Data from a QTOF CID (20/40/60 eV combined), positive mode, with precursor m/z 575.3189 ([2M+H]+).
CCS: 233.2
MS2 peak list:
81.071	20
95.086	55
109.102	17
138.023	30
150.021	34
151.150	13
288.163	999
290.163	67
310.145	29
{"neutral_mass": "287.1555", "formula": "C14H25NO3S", "smiles": "CS(=O)(=O)CC(=O)N1CCCC1CC1CCCCC1"}
